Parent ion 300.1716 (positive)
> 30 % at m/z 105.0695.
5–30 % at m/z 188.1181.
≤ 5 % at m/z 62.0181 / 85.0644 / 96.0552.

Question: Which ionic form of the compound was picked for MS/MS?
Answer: [M+H]+
Question: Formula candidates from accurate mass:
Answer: C11H27Cl2N5 (-0.1 ppm), C9H23ClFN7O (+2.2 ppm), C16H26ClNO2 (-3.0 ppm), C17H21N3O2 (+3.2 ppm); 10 CHNOPSFCl formulas within 5 ppm
Question: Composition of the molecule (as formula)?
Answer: C17H21N3O2
Question: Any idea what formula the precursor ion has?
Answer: C17H22N3O2+
Question: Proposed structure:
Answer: Cc1cccc(Cn2nccc2NC(=O)C2CCOCC2)c1
Question: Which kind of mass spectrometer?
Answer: Orbitrap ID-X
Question: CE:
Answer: NCE 30%
